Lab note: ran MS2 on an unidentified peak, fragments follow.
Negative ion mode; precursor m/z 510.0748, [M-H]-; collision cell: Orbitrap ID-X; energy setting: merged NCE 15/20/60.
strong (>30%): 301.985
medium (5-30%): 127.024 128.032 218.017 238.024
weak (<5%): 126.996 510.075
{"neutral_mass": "511.0832", "precursor_ion": "C24H20ClF3NO4S-", "fragments": "128.032 C6H4F2N-", "formula": "C24H21ClF3NO4S", "class": "Benzene and substituted derivatives / Sulfanilides", "groups": "carboxylic acid; aniline nitrogen; sulfonamide; benzene ring; aryl fluoride; aryl chloride", "smiles": "CC(c1ccc(F)cc1CCCC(=O)O)N(c1cc(F)ccc1F)S(=O)(=O)c1ccc(Cl)cc1"}
